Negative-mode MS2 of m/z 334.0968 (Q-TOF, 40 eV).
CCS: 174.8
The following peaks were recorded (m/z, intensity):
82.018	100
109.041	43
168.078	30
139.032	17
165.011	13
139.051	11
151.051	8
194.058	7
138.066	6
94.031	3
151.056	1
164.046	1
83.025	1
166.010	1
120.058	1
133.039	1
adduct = [M-H]-
formula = C16H18ClN3O3
smiles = Cc1cccc(CC(=O)NC2COCC2Oc2cn[nH]c2)c1Cl
name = 2-(2-chloro-3-methylphenyl)-N-[(3S,4S)-4-(1H-pyrazol-4-yloxy)oxolan-3-yl]acetamide
